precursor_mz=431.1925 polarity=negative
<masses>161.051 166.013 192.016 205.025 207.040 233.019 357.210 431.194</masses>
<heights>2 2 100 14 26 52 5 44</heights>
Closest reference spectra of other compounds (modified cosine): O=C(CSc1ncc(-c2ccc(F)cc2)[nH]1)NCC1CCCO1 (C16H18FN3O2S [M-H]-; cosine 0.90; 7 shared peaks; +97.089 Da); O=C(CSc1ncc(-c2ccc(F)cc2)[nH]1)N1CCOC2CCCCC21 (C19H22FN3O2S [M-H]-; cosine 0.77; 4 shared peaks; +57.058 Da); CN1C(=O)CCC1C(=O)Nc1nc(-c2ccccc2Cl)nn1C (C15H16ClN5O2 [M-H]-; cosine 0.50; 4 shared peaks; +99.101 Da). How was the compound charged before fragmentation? [M-H]-. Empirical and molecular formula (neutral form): C22H29FN4O2S. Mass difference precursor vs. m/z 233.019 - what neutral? C11H22N2O. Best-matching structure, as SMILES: O=C(CSc1ncc(-c2ccc(F)cc2)[nH]1)NCC1(N2CCOCC2)CCCCC1. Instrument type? Bruker timsTOF Pro 2. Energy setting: 40 eV. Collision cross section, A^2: 200.3.
